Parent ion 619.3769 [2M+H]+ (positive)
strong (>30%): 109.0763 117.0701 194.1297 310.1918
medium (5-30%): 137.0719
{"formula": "C19H23N3O", "smiles": "Cc1n[nH]c(C)c1CC(=O)N(C1CC1)C1CCc2ccccc21", "instrument": "Bruker timsTOF Pro 2", "collision_energy": "60 eV", "ccs": "251.3"}
